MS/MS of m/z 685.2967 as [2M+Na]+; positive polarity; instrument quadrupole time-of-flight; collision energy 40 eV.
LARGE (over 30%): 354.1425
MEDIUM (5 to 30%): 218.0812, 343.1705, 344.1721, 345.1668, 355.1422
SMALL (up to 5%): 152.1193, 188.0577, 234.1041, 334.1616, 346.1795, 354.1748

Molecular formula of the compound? C17H21N3O4. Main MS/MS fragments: 354.1425 C17H21N3NaO4+. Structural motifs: amide, methoxy, pyridine, morpholine, pyrazole. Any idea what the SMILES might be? C12COCC1N(C(=O)c1cnn3cccc(OC)c13)CC(C)(C)O2.
